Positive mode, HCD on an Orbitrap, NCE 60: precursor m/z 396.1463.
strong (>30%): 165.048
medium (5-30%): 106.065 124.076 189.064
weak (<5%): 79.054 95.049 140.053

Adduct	[M+H]+
Neutral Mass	395.1392
Precursor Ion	C18H21F3N5S+
Fragments	189.064 C8H8F3N2+; 165.048 C8H9N2S+; 106.065 C7H8N+
Formula	C18H20F3N5S
Rdbe	10
Class	Piperazines
Groups	pyridine; piperazine; trifluoromethyl
Smiles	Cc1cc(C)nc(NC(=S)N2CCN(c3ccc(C(F)(F)F)cn3)CC2)c1
